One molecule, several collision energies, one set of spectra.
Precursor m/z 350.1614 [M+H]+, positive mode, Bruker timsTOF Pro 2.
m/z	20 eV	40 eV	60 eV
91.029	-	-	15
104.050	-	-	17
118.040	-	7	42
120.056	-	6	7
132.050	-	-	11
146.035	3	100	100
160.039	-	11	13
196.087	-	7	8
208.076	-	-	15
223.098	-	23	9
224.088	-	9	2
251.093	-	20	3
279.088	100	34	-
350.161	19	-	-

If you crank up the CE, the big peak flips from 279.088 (C15H11N4O2+) to 146.035 (C7H4N3O+).
MolecularFormula: C19H19N5O2
What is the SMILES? Cc1ccc(C(=O)NCC2CC2)cc1NC(=O)c1cn2cccnc2n1
